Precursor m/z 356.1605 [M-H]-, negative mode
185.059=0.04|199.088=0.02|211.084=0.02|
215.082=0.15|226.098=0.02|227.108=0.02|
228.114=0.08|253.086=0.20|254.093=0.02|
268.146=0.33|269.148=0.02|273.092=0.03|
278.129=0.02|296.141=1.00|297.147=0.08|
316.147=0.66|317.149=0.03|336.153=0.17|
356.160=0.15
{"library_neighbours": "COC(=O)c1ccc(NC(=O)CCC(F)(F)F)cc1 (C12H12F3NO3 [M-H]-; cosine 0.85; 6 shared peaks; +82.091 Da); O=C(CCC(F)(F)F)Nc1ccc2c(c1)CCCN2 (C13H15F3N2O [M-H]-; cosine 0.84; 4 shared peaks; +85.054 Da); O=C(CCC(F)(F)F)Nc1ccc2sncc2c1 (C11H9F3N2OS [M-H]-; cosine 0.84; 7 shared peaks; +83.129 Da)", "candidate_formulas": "C17H22F3N3O2 (+3.8 ppm), C12H23N9O2S (-4.9 ppm), C16H33Cl2NOS (+5.0 ppm), C14H23N5O6 (+8.2 ppm); 53 CHNOPSFCl formulas within 10 ppm", "formula": "C17H22F3N3O2", "fragments": "316.147 C17H19FN3O2-; 296.141 C17H18N3O2-; 268.146 C16H18N3O-", "smiles": "c1ccc2c(c1)NC(=O)C(C)CN2CC(=O)N(CC(F)(F)F)C(C)C", "instrument": "Bruker timsTOF Pro 2", "collision_energy": "20 eV", "ccs": "173.8"}
